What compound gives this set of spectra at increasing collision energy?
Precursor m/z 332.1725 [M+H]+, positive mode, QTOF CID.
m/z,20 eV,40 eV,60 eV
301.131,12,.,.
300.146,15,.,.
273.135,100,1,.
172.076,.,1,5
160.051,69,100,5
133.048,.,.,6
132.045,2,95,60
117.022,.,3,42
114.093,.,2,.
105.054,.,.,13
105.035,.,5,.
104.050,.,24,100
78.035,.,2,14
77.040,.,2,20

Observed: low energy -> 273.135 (C14H17N4O2+) base peak; high energy -> 104.050 (C7H6N+) base peak.
- So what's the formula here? C16H21N5O3
- Top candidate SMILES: CNC(=O)C1(COC)CCCN1C(=O)c1ccc2c(c1)nnn2C
